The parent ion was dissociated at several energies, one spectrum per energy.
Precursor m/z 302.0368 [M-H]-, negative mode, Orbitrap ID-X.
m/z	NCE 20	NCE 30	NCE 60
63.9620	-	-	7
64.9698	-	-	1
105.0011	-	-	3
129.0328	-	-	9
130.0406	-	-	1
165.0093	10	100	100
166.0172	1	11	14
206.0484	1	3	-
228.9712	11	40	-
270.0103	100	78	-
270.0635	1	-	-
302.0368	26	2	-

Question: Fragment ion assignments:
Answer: 270.0103 C10H9ClN3O2S-; 166.0172 C7H5ClN3-
Question: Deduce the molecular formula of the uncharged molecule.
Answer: C11H14ClN3O3S
Question: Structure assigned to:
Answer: N-(5-chloro-1H-indazol-7-yl)-2-methoxypropane-1-sulfonamide
Question: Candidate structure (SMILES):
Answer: COC(C)CS(=O)(=O)Nc1cc(Cl)cc2cn[nH]c12
